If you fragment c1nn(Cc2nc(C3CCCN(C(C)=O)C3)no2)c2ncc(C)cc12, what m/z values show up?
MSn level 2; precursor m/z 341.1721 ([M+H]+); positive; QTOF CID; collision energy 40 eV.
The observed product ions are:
	299.162 | 12
	174.066 | 9
	146.072 | 100
	138.103 | 11
	134.072 | 8
	126.103 | 57
	84.081 | 3
